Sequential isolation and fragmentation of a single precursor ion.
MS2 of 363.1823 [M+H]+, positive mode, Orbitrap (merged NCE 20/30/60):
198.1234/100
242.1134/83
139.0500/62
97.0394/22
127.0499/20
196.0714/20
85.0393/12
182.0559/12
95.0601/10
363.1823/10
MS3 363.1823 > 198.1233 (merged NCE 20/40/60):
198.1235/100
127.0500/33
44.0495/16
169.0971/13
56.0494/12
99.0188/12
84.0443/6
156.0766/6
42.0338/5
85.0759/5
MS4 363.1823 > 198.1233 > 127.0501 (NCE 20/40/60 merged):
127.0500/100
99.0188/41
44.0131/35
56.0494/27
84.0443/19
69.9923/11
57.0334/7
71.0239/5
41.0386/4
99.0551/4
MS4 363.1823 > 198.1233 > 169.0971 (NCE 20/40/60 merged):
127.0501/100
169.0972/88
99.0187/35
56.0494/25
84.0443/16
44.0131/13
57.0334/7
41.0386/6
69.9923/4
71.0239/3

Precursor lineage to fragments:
C18H24FN4O3+ -(C9H8FNO)-> C9H16N3O2+ -(C4H9N)-> C5H7N2O2+
C18H24FN4O3+ -(C9H8FNO)-> C9H16N3O2+ -(CH3N)-> C8H13N2O2+
What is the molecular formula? C18H23FN4O3
Suggested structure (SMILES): O=C1NC2(CCN(C(=O)Nc3ccc(CC)c(F)c3)C2)C(=O)N1C(C)C
